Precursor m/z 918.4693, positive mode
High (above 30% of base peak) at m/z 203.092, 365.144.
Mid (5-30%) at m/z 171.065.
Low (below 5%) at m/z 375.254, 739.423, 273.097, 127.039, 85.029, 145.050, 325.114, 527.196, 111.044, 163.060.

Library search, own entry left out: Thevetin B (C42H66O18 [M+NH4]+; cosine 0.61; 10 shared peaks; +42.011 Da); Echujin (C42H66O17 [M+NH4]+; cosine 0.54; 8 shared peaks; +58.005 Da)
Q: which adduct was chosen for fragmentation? [M+NH4]+
Which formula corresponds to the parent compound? C44H68O19
Identify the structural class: Steroid lactones
Classification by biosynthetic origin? Terpenoids / Steroids
What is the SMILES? COC1CC(OC2CCC3(C)C(CCC4C3CCC3(C)C(C5=CC(=O)OC5)C(OC(C)=O)CC43O)C2)OC(C)C1OC1OC(COC2OC(CO)C(O)C(O)C2O)C(O)C(O)C1O
Assigned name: challenge-055
Best-known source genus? Nerium
Which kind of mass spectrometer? Orbitrap ID-X
Collision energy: NCE 15
